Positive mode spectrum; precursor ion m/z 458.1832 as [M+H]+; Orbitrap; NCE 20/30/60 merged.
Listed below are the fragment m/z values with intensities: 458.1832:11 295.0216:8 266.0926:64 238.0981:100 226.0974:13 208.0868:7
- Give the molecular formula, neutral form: C25H23N5O4
- Tentative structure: CCOc1ccc(-c2noc(Cn3ccn4nc(-c5ccccc5C)cc4c3=O)n2)cc1OC
